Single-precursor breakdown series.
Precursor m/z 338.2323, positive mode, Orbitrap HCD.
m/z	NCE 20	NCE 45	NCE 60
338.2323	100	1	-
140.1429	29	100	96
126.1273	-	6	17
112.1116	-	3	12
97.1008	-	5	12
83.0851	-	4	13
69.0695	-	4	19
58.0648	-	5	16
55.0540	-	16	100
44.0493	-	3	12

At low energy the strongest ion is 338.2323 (C19H32NO4+), but at high energy 55.0540 (C4H7+) outgrows it.
Adduct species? [M+H]+
Major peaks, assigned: 140.1429 C9H18N+; 126.1273 C8H16N+; 112.1116 C7H14N+; 97.1008 C7H13+; 83.0851 C6H11+; 69.0695 C5H9+; 58.0648 C3H8N+; 55.0540 C4H7+
Which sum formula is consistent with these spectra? C19H31NO4
Structure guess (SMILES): C1(C)CC(C)CN(CCOCCOc2c(OC)cccc2OC)C1
